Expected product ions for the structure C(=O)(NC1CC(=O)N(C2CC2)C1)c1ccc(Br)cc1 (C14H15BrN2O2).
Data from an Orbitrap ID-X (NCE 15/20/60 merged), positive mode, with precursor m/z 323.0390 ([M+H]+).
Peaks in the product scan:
56.049(19)[C3H6N+] 68.049(8)[C4H6N+] 69.070(3) 96.080(39)[C6H10N+] 124.076(100)[C7H10NO+] 168.965(3) 182.944(3)[C7H4BrO+] 323.039(13)[C14H16BrN2O2+]
